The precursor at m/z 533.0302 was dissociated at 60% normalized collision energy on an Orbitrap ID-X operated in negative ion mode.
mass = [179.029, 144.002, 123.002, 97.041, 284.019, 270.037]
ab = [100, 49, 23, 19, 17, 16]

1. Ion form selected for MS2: [M+Cl]-
2. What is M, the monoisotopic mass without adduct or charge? 498.0599
3. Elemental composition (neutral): C20H20ClFN4O4S2
4. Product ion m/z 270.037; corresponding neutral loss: C10H8Cl2FNO2
5. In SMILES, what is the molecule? CCc1nc(-c2csc(S(=O)(=O)N3CCCC(C(=O)Nc4ccc(F)c(Cl)c4)C3)c2)no1
